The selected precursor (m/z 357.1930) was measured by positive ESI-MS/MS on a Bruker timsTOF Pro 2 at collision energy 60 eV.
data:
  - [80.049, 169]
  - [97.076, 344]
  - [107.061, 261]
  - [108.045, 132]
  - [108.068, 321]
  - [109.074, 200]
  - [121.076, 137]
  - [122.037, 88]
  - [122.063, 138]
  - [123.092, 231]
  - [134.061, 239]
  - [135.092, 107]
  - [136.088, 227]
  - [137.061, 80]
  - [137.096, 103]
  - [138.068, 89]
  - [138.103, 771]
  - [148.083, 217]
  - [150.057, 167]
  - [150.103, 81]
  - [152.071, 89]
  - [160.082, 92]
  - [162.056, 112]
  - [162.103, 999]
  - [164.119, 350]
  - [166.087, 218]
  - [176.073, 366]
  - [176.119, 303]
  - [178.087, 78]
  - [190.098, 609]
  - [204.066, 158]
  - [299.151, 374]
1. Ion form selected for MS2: [M+H]+
2. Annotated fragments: 190.098 C10H12N3O+; 162.103 C9H12N3+; 138.103 C7H12N3+
3. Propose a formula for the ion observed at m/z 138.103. C7H12N3+
4. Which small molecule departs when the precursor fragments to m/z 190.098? C9H13NO2
5. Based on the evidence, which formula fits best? C19H24N4O3
6. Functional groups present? lactam, methoxy, aniline nitrogen, benzene ring, pyrimidine
7. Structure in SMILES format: COc1cc(OC)cc(N2CCC(N(C)c3cc(C)nc(C)n3)C2=O)c1
